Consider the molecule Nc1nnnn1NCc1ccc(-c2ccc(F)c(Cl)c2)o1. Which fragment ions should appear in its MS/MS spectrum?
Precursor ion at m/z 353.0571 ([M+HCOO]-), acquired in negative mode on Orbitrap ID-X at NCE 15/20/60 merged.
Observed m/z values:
84.031: 1.000 CH2N5-
44.998: 0.313
42.009: 0.083
